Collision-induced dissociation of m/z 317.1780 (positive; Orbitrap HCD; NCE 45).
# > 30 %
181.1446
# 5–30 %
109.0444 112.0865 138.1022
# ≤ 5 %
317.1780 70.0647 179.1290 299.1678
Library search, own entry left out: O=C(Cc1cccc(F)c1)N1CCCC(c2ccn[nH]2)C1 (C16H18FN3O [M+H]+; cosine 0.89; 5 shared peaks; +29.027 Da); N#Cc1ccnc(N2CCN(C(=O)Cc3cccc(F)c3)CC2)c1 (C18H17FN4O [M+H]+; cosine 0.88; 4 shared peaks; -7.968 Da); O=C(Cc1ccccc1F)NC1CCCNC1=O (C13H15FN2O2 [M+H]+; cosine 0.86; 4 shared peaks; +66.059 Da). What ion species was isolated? [M+H]+. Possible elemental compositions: C19H25ClN2 (+0.3 ppm), C17H21FN4O (+2.5 ppm), C13H26F2O6 (+3.1 ppm), C17H29FS2 (+4.0 ppm); 12 CHNOPSFCl formulas within 5 ppm. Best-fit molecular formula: C17H21FN4O. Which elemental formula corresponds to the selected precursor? C17H22FN4O+. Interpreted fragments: 181.1446 C9H17N4+; 138.1022 C7H12N3+; 70.0647 C4H8N+. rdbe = 9. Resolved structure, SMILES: CCn1ccnc1N1CCN(C(=O)Cc2ccc(F)cc2)CC1.
